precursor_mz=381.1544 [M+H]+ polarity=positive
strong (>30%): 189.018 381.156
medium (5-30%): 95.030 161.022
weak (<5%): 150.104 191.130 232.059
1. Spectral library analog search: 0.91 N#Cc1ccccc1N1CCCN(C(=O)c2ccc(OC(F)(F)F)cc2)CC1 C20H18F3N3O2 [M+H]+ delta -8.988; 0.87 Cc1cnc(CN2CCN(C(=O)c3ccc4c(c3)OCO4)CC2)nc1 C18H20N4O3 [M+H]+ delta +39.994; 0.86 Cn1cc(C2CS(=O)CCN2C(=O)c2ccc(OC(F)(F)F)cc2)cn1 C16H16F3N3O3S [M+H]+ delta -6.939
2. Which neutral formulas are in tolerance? C18H19F3N4O2 (+2.9 ppm), C20H20N4O4 (-3.5 ppm), C13H20ClF3N8 (+5.2 ppm); 112 CHNOPSFCl formulas within 10 ppm
3. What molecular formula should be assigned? C18H19F3N4O2
4. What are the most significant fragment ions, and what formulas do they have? 189.018 C8H4F3O2+; 161.022 C7H4F3O+
5. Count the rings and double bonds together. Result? 10
6. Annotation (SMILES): Cc1cc(C)nc(N2CCN(C(=O)c3ccc(OC(F)(F)F)cc3)CC2)n1
7. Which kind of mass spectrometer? Bruker timsTOF Pro 2
8. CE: stepped 20/40/60 eV
9. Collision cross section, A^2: 185.9
